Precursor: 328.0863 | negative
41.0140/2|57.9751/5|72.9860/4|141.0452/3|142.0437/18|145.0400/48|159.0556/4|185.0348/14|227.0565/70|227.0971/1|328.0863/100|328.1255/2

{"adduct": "[M-H]-", "neutral_mass": "329.0946", "candidate_formulas": "C9H17ClF5N3O2 (+1.9 ppm), C14H17ClFN3O3 (-2.0 ppm), C7H16F5N5O2S (-2.8 ppm), C15H15N5O2S (-3.2 ppm); 30 CHNOPSFCl formulas within 5 ppm", "formula": "C15H15N5O2S", "precursor_ion": "C15H14N5O2S-", "fragments": "185.0348 C10H5N2O2-, 159.0556 C9H7N2O-", "smiles": "c1ccc2ncn(CC(=O)Nc3nnc(CCC)s3)c(=O)c2c1", "name": "2-(4-Oxo-4H-quinazolin-3-yl)-N-(5-propyl-[1,3,4]thiadiazol-2-yl)-acetamide", "instrument": "Orbitrap ID-X", "collision_energy": "merged NCE 20/45/60"}
